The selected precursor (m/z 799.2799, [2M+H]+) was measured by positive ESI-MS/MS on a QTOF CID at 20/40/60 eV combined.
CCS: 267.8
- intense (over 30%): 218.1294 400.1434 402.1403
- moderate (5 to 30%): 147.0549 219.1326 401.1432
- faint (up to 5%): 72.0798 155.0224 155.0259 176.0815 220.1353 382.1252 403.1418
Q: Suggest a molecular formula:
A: C21H22ClN3O3
Q: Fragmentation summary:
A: 218.1294 C12H16N3O+, 147.0549 C8H7N2O+
Q: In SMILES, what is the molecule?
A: COc1ccc(Cl)cc1CC(=O)N(Cc1nc2ccccc2c(=O)[nH]1)C(C)C
